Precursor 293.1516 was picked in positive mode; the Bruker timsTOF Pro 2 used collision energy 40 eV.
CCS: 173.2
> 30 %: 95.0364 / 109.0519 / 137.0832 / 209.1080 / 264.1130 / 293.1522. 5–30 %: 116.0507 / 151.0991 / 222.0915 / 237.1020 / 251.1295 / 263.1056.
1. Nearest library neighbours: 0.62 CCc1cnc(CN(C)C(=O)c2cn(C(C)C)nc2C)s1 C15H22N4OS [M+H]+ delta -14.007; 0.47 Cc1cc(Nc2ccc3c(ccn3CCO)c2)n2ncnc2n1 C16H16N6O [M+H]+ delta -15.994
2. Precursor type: [M+H]+
3. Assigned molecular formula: C16H16N6
4. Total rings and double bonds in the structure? 12
5. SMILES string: C(C)Cc1cc(Nc2ccc3[nH]ccc3c2)n2ncnc2n1
